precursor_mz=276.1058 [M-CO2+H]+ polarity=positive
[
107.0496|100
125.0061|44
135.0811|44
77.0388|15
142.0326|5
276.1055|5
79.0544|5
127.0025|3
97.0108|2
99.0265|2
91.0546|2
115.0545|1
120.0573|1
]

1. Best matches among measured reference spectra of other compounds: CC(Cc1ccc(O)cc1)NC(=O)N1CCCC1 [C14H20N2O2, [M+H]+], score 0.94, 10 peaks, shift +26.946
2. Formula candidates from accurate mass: C16H17NO4S (+1.6 ppm), C10H20Cl2FN3O3 (+5.6 ppm), C15H20Cl2FNO (-7.0 ppm); 57 CHNOPSFCl formulas within 10 ppm
3. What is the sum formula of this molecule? C16H17NO4S
4. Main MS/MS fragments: 142.0326 C6H8NOS+, 125.0061 C6H5OS+, 107.0496 C7H7O+, 79.0544 C6H7+, 77.0388 C6H5+
5. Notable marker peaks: 77.0388 = phenyl
6. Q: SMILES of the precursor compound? CC(NS(=O)(=O)c1ccc2c(c1)OCCO2)c1ccccc1
7. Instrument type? Bruker timsTOF Pro 2
8. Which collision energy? 20/40/60 eV combined
9. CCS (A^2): 161.6
